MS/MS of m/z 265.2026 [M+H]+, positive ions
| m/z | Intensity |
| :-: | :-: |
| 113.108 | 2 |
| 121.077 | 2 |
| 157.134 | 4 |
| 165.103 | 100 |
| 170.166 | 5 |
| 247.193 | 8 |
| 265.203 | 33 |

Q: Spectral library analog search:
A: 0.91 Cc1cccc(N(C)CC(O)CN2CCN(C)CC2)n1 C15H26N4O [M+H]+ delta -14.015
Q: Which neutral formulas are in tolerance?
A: C14H24N4O (+1.2 ppm), C11H25FN4O2 (-3.1 ppm), C12H29N2O2P (-5.1 ppm), C13H28O5 (+6.2 ppm), C7H21FN10 (+7.0 ppm); 6 CHNOPSFCl formulas within 10 ppm
Q: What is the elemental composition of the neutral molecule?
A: C14H24N4O
Q: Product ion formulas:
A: 247.193 C14H23N4+; 170.166 C9H20N3+; 165.103 C9H13N2O+; 157.134 C8H17N2O+
Q: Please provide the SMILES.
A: CN1CCN(CC(O)CN(C)c2ccccn2)CC1
Q: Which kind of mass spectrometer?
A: Bruker timsTOF Pro 2
Q: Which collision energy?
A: 20 eV
Q: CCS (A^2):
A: 158.2
